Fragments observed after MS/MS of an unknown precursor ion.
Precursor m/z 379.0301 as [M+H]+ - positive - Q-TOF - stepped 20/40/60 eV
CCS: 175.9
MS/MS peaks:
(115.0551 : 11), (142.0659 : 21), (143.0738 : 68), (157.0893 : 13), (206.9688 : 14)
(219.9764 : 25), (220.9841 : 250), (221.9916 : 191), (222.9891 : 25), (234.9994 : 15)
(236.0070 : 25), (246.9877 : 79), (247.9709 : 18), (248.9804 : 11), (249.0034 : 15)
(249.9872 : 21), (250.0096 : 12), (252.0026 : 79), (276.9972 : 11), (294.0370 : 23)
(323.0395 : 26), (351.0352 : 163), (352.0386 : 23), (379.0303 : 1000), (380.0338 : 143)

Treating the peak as [M+H]+ leaves a neutral of 379.0301 - 1.0073 = 378.0228 Da.
Elemental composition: C16H15BrN2O4, +3.5 ppm, RDBE 10.
The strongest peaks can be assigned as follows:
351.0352 C15H16BrN2O3+, loss of carbon monoxide (CO)
246.9877 C11H8BrN2+, loss of C5H8O4
221.9916 C10H9BrN+, loss of C6H7NO4
220.9841 C10H8BrN+, loss of C6H8NO4
143.0738 C10H9N+, loss of C6H7BrNO4
It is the C16H15BrN2O4 compound drawn as Cc1cc(C(=O)N2CCOC(C(=O)O)C2)c2cc(Br)ccc2n1.
